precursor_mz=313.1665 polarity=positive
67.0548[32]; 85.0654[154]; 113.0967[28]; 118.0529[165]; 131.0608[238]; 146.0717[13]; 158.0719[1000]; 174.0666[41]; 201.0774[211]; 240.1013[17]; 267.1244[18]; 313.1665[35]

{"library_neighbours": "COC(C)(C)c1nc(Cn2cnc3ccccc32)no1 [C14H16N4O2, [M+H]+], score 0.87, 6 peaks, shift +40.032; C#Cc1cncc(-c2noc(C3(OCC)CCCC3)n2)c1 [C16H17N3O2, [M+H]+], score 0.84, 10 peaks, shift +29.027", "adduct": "[M+H]+", "neutral_mass": "312.1586", "formula": "C17H20N4O2", "smiles": "CCOC1(c2nc(Cn3cnc4ccccc43)no2)CCCC1", "instrument": "Bruker timsTOF Pro 2", "collision_energy": "40 eV", "ccs": "180.1"}
